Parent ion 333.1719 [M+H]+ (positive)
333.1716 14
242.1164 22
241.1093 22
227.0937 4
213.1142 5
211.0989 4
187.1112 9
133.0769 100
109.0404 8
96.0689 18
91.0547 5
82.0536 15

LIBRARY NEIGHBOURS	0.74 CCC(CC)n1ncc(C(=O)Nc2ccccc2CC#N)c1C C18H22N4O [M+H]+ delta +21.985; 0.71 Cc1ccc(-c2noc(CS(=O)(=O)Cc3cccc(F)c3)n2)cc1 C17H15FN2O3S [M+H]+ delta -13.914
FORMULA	C20H20N4O
NEUTRAL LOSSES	C7H8 (toluene) to 241.1093
GROUPS	amide; aniline nitrogen; benzene ring; imidazole
SMILES	Cn1cncc1C(=O)N1CCN(Cc2ccccc2)c2ccccc21
INSTRUMENT	Bruker timsTOF Pro 2
COLLISION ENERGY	40 eV
CCS	179.8
